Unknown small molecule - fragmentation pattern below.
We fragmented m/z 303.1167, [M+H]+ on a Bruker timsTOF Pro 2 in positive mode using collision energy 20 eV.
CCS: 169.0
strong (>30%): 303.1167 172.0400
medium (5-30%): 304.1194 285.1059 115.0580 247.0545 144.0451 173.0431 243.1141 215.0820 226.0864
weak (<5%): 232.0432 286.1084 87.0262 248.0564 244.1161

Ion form [M+H]+; neutral M computed as 303.1167 - 1.0073 = 302.1094.
Candidate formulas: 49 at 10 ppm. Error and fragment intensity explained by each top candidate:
C7H20FN6O2PS +1.4 ppm, 85%
C16H18N2O2S +1.7 ppm, 85%
C9H15FN8OS +6.8 ppm, 84%
Rather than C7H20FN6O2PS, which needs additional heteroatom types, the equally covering C16H18N2O2S is selected (+1.7 ppm, RDBE 9).
Subformula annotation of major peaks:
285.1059 C16H17N2OS+, loss of water (H2O)
247.0545 C12H11N2O2S+, loss of C4H8
243.1141 C14H15N2O2+, loss of C2H4S
215.0820 C12H11N2O2+, loss of C4H8S
172.0400 C10H6NO2+, loss of C6H13NS
144.0451 C9H6NO+, loss of C7H13NOS
115.0580 C6H11S+, loss of C10H8N2O2
Identified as 3-(2,2-dimethylthiomorpholine-4-carbonyl)-1,2-dihydroisoquinolin-1-one (C16H18N2O2S); SMILES: CC1(C)CN(C(=O)c2cc3ccccc3c(=O)[nH]2)CCS1
